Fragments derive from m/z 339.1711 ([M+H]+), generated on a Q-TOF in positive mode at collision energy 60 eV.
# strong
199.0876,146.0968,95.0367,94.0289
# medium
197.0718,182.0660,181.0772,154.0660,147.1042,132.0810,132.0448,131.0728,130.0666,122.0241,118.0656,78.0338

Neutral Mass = 338.1630
Formula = C20H22N2O3
Rdbe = 11
Smiles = CC1Cc2ccccc2N(C(=O)c2ccnc(OC3CCOC3)c2)C1
Name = 3-methyl-1-[2-(oxolan-3-yloxy)pyridine-4-carbonyl]-1,2,3,4-tetrahydroquinoline
